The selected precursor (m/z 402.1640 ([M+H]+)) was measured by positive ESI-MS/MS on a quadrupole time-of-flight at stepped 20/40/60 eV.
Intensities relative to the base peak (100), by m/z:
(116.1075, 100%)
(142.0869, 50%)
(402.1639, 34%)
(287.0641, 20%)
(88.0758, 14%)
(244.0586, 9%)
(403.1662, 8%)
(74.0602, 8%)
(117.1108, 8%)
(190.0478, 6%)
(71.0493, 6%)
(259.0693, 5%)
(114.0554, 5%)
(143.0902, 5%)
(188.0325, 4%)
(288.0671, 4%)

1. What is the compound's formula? C18H22F3N3O4
2. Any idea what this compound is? 3-ethyl-1-{2-oxo-1-[3-(trifluoromethoxy)phenyl]pyrrolidin-3-yl}-3-(oxolan-3-yl)urea
3. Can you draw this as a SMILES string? CCN(C(=O)NC1CCN(c2cccc(OC(F)(F)F)c2)C1=O)C1CCOC1
